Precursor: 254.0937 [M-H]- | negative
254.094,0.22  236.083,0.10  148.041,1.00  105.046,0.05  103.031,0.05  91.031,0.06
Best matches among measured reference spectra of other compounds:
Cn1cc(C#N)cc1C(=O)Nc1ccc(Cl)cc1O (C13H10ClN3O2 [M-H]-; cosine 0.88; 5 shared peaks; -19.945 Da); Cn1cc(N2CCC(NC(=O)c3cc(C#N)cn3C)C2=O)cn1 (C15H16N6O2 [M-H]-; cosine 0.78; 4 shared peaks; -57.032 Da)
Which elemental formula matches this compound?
C14H13N3O2
Q: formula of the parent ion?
C14H12N3O2-
MS2 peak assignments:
236.083 C14H10N3O-; 148.041 C8H6NO2-; 105.046 C6H5N2-; 103.031 C6H3N2-; 91.031 C5H3N2-
Annotated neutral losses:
H2O (water) to 236.083
Candidate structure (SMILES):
Cc1cccc(O)c1NC(=O)c1cc(C#N)cn1C
Which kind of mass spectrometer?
Bruker timsTOF Pro 2
CE:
20/40/60 eV combined
Collision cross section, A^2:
157.7
